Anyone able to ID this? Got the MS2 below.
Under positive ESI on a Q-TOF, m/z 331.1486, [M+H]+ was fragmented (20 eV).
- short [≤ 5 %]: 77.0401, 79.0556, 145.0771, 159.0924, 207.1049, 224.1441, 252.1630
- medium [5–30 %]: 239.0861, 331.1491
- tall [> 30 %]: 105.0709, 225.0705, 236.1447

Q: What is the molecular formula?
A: C18H22N2O2S
Q: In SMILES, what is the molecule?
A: Cc1cccc(CNc2cccc3c2CCN(S(C)(=O)=O)C3)c1
Q: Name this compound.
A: 2-methanesulfonyl-N-[(3-methylphenyl)methyl]-1,2,3,4-tetrahydroisoquinolin-5-amine
